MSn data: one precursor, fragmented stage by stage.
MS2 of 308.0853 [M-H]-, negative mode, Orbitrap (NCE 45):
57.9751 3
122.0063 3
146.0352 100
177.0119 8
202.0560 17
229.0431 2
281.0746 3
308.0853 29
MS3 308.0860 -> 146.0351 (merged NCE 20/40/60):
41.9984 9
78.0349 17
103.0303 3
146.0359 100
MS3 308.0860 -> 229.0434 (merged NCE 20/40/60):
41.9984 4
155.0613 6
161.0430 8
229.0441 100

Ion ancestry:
C17H14N3OS- -(C5H5N)-> C12H9N2OS-
- Formula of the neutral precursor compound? C17H15N3OS
- Structure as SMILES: Cc1ccc(-c2csc(NC(=O)c3ccncc3)n2)cc1C
